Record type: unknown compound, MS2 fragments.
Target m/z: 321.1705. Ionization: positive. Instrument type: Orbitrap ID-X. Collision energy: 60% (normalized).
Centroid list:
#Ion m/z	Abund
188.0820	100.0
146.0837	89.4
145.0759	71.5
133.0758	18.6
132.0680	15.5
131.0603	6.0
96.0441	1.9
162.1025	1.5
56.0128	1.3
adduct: [M+H]+
formula: C19H20N4O
smiles: Cc1nc2ccccn2c1CNC(=O)NCC1Cc2ccccc21
